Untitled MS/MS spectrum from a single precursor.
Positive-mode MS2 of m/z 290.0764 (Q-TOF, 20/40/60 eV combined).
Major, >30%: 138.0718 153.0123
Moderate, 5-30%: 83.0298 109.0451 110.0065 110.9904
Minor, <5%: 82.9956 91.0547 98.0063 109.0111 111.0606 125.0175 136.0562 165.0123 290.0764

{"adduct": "[M+H]+", "formula": "C14H12FN3OS", "smiles": "Cc1ccc(F)cc1NCc1nnc(-c2cccs2)o1"}
